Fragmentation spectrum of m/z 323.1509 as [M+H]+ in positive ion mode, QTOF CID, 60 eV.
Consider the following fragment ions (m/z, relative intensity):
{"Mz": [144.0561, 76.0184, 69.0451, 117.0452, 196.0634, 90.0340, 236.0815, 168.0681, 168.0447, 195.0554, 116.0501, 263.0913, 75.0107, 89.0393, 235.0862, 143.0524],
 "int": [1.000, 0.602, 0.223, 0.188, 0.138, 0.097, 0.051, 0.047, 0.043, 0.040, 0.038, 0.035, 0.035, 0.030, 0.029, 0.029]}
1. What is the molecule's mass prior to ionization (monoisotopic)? 322.1430
2. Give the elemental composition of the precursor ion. C18H19N4O2+
3. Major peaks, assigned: 196.0634 C12H8N2O+, 195.0554 C12H7N2O+, 168.0681 C11H8N2+, 144.0561 C8H6N3+, 116.0501 C8H6N+, 90.0340 C6H4N+, 76.0184 C5H2N+, 69.0451 C3H5N2+
4. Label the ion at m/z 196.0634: C12H8N2O+
5. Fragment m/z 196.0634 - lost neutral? C6H11N2O
6. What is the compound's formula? C18H18N4O2
7. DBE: 12
8. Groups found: amide, benzene ring, pyridine, pyrazole
9. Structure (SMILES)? CC(C)Oc1ccccc1NC(=O)c1cc(-n2cccn2)ccn1
10. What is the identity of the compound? N-[2-(propan-2-yloxy)phenyl]-4-(1H-pyrazol-1-yl)pyridine-2-carboxamide
